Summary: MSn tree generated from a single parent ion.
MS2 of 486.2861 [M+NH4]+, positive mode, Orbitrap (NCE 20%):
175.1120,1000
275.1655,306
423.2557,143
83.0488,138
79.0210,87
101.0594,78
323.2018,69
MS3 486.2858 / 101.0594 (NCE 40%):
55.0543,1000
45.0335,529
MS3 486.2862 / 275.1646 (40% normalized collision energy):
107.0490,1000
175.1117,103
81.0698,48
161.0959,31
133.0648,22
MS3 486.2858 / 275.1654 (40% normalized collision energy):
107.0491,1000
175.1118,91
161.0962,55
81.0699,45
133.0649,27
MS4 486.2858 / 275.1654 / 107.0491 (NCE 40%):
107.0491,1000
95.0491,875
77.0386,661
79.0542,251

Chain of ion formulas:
C28H40NO6+, minus C23H31NO4 gives C5H9O2+
C28H40NO6+, minus C11H17NO3 gives C17H23O3+
C28H40NO6+, minus C11H17NO3 gives C17H23O3+
{"formula": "C28H36O6", "class": "Benzene and substituted derivatives / Diphenylmethanes", "smiles": "CCC(C)(Oc1ccc(C2(c3ccc(OC(C)(CC)C(=O)O)cc3)CCCCC2)cc1)C(=O)O", "name": "clinofibrate"}
